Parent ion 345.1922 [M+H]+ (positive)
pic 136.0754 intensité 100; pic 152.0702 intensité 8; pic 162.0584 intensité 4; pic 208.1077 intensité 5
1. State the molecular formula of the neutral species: C18H24N4O3
2. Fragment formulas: 208.1077 C10H14N3O2+; 152.0702 C8H10NO2+; 136.0754 C8H10NO+
3. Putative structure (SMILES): CCCn1cccc1C(=O)N1CCC2CCC21c1nnc(COC)o1
4. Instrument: Orbitrap ID-X
5. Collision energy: NCE 30
